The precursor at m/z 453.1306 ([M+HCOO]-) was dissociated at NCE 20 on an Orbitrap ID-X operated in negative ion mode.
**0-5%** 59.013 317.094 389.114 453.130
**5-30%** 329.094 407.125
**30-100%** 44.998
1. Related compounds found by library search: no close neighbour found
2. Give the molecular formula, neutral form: C21H25ClO6
3. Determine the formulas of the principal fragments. 407.125 C21H24ClO6-; 329.094 C19H18ClO3-
4. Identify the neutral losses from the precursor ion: CH2O2 (formic acid from the adduct) to 407.125
5. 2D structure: CCOc1ccc(Cc2cc(C3OC(CO)C(O)C(O)C3O)ccc2Cl)cc1
6. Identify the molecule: Dapagliflozin
